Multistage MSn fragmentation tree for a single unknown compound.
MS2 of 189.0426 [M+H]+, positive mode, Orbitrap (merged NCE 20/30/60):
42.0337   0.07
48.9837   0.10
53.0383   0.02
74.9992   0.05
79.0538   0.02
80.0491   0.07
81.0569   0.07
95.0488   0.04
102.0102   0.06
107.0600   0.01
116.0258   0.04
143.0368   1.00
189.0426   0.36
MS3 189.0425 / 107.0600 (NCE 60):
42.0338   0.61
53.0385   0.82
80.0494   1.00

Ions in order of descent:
C7H10ClN2O2+, minus CH3ClO2 gives C6H7N2+
FORMULA	C7H9ClN2O2
SMILES	Cc1nn(CC(=O)O)c(C)c1Cl
